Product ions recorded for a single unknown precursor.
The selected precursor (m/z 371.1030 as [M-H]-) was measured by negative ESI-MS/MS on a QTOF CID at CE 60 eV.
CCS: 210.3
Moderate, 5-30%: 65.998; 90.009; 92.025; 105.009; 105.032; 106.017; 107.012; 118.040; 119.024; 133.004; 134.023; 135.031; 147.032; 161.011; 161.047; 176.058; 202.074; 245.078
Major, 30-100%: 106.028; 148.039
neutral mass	372.1102
precursor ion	C17H16ClN6O2-
fragments	245.078 C10H9N6O2-, 202.074 C9H8N5O-, 176.058 C7H6N5O-, 161.011 C6HN4O2-, 147.032 C6H3N4O-, 135.031 C5H3N4O-
formula	C17H17ClN6O2
rdbe	12
groups	amide, tertiary amine, benzene ring, piperazine, pyrazole, pyrimidine, aryl chloride
smiles	O=C(c1n[nH]c2c(=O)[nH]cnc12)N1CCN(Cc2cccc(Cl)c2)CC1
name	3-{4-[(3-chlorophenyl)methyl]piperazine-1-carbonyl}-1H,6H,7H-pyrazolo[4,3-d]pyrimidin-7-one
